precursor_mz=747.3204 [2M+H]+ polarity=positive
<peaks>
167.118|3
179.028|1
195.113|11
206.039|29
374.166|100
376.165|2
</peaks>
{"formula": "C18H23N5O2S", "smiles": "CCc1csc(-n2cc(C(=O)N3CCC4(CCN(C)C4=O)CC3)cn2)n1", "instrument": "Bruker timsTOF Pro 2", "collision_energy": "20/40/60 eV combined", "ccs": "273.2"}
